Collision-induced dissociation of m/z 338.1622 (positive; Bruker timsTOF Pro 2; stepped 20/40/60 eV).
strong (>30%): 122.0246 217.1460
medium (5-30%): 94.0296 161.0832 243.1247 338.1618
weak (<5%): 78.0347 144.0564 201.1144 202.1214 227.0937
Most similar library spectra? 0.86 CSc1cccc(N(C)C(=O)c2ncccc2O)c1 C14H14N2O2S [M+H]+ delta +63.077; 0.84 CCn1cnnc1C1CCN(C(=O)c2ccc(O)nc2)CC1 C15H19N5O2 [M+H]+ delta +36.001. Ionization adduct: [M+H]+. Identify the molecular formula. C18H19N5O2. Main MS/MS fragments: 243.1247 C13H15N4O+, 217.1460 C12H17N4+, 161.0832 C8H9N4+, 122.0246 C6H4NO2+, 94.0296 C5H4NO+. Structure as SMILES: CC(C)(C)c1cc(NC(=O)c2ccc(O)nc2)n(-c2ccccn2)n1. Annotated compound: N-[3-tert-butyl-1-(pyridin-2-yl)-1H-pyrazol-5-yl]-6-hydroxypyridine-3-carboxamide.
